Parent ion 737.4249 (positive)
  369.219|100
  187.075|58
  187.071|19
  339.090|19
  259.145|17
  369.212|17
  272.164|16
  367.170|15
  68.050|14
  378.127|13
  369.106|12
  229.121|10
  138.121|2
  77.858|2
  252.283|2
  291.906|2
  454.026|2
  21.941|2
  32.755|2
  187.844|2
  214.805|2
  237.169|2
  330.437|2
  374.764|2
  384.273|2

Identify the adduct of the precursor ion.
[2M+H]+
Molecular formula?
C22H28N2O3
Structural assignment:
Cc1noc(C)c1CN(C)C(=O)C1CC12CCOc1ccc(C(C)C)cc12
Instrument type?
Bruker timsTOF Pro 2
Energy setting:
20/40/60 eV combined
CCS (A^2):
264.1
